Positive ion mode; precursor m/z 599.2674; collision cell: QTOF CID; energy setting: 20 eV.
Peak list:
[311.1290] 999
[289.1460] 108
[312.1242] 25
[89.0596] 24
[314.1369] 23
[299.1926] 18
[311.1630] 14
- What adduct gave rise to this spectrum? [2M+Na]+
- Neutral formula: C15H17FN4O
